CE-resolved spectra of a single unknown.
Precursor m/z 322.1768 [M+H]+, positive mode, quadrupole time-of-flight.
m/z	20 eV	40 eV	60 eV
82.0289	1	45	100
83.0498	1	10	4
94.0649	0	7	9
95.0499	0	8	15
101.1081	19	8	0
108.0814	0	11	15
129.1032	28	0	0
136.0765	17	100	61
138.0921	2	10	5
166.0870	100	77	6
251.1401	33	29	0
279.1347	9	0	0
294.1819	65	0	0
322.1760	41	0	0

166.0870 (C9H12NO2+) rules the low-energy spectrum, and 82.0289 (C4H4NO+) rules the high-energy one.
- So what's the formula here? C16H23N3O4
- Give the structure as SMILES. N1(C(=O)C2(c3cc(C)no3)CCOCC2)CCCNC(=O)C1C
